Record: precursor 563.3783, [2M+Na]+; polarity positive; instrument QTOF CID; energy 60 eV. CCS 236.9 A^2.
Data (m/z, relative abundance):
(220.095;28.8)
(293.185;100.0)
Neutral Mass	270.1943
Formula	C14H26N2O3
Fragments	220.095 C10H15NNaO3+
Smiles	CCN(CC)C(=O)NC1CCCCCC1C(=O)OC
